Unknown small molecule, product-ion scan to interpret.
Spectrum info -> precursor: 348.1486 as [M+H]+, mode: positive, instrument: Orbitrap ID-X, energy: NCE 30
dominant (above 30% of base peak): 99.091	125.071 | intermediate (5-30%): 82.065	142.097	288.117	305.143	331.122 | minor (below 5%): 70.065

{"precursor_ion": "C16H22N5O2S+", "fragments": "331.122 C16H19N4O2S+, 305.143 C15H21N4OS+, 288.117 C15H18N3OS+, 142.097 C6H12N3O+, 125.071 C6H9N2O+, 99.091 C5H11N2+, 82.065 C5H8N+", "formula": "C16H21N5O2S", "smiles": "N#Cc1c(NC(=O)CN2CCC(NC(N)=O)C2)sc2c1CCCC2"}
